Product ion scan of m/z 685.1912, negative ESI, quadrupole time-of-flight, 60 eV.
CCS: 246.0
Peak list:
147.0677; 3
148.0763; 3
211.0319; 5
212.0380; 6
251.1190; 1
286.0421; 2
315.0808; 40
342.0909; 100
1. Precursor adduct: [2M-H]-
2. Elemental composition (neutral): C17H17N3O3S
3. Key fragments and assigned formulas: 315.0808 C16H15N2O3S-; 212.0380 C9H10NO3S-; 148.0763 C9H10NO-
4. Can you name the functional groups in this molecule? amide; aniline nitrogen; nitrile; sulfonamide; benzene ring
5. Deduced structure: c1(CC#N)ccc(NS(=O)(=O)c2ccc(NC(=O)CC)cc2)cc1
